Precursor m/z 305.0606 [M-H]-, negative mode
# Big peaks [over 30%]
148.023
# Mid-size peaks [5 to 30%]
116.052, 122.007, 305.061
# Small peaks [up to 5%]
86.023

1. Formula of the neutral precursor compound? C14H14N2O4S
2. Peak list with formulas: 148.023 C8H6NS-; 122.007 C6H4NS-
3. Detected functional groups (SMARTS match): carboxylic acid, amide, morpholine, thiophene
4. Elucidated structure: O=C(O)C1CN(C(=O)c2sccc2-n2cccc2)CCO1
5. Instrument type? Bruker timsTOF Pro 2
6. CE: 20/40/60 eV combined
7. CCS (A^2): 176.3
